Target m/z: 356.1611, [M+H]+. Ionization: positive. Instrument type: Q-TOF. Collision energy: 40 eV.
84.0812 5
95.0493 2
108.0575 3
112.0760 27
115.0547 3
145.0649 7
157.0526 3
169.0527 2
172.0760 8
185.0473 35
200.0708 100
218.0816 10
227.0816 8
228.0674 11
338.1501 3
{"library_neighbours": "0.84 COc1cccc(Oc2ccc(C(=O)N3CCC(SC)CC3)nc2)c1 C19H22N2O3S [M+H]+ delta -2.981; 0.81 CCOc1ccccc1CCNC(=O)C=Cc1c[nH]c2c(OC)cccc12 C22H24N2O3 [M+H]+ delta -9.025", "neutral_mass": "355.1532", "formula": "C19H21N3O4", "precursor_ion": "C19H22N3O4+", "diagnostic_ions": "84.0812 = tetrahydropyridinium (piperidine type)", "groups": "amide, lactam, methoxy, benzene ring, pyridine", "smiles": "COc1cccc(Oc2ccc(C(=O)NC3CCC(=O)NC3C)nc2)c1"}
